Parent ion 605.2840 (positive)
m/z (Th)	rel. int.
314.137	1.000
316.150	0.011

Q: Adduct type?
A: [2M+Na]+
Q: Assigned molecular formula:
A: C16H21NO4
Q: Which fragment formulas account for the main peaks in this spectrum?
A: 314.137 C16H21NNaO4+
Q: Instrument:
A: Bruker timsTOF Pro 2
Q: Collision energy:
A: 40 eV
Q: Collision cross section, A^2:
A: 247.7
